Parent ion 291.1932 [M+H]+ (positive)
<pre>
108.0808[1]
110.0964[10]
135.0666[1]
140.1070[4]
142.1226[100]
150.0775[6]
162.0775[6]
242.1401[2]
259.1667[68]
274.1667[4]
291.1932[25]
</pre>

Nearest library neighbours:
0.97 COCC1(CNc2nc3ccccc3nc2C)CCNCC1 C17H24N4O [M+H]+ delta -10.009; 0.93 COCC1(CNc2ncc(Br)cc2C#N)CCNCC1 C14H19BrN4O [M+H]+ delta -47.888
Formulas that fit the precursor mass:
C16H25F3O (+0.6 ppm), C14H22N6O (+1.4 ppm), C11H23FN6O2 (-2.5 ppm), C14H30N2S2 (+3.0 ppm), C19H24F2 (+4.5 ppm); 7 CHNOPSFCl formulas within 5 ppm
Which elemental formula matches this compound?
C14H22N6O
Exercise: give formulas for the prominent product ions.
274.1667 C14H20N5O+; 259.1667 C13H19N6+; 162.0775 C7H8N5+; 150.0775 C6H8N5+; 142.1226 C8H16NO+; 140.1070 C8H14NO+; 110.0964 C7H12N+
Detected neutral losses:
H3N (ammonia) to 274.1667; CH4O (methanol) to 259.1667
Tentative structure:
COCC1(CNc2nccn3c(C)nnc23)CCNCC1
MS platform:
Orbitrap ID-X
Which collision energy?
NCE 30%
